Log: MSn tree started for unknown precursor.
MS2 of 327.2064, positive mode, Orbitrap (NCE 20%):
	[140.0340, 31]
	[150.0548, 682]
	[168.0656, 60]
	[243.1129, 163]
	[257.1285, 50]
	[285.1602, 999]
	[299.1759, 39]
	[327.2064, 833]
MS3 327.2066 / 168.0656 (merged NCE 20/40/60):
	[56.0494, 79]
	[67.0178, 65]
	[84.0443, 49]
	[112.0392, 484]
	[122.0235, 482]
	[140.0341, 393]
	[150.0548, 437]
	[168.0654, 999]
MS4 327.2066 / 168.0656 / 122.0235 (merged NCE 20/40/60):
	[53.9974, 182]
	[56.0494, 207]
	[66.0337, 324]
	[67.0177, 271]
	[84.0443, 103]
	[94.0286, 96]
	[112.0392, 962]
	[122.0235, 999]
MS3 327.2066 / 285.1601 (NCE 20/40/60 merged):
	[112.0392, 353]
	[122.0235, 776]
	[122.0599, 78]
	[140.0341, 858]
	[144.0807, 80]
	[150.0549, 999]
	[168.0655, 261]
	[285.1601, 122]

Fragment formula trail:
C20H27N2O2+, minus C3H6 gives C17H21N2O2+
ADDUCT: [M+H]+
FORMULA: C20H26N2O2
SMILES: c1(C(=O)Nc2c(C(C)C)cccc2C(C)C)cccnc1OCC
